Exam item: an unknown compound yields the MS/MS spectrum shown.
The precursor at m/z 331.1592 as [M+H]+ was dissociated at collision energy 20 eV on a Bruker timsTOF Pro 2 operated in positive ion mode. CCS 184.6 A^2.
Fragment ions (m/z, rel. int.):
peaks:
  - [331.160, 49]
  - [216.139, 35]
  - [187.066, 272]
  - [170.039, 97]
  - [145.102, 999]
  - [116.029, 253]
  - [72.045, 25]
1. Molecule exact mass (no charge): 330.1514
2. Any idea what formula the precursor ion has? C17H23N4OS+
3. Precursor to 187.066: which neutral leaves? C11H12
4. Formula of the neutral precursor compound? C17H22N4OS
5. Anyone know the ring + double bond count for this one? 9
6. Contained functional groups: amide, thioether, benzene ring
7. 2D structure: Cc1ccc2c(c1)C(NC(=O)CCSc1nnc(C)[nH]1)C(C)C2
